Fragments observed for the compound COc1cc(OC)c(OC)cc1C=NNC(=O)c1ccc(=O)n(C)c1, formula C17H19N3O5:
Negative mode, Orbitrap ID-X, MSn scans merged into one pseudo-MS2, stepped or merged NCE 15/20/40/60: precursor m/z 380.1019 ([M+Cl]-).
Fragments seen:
strong (>30%): 163.027 344.125 [C17H18N3O5-]
medium (5-30%): 148.003 162.043 177.067 [C9H9N2O2-] 178.050 [C9H8NO3-] 281.044 296.067 [C15H10N3O4-] 297.075
weak (<5%): 312.099 [C16H14N3O4-] 329.101 [C16H15N3O5-]
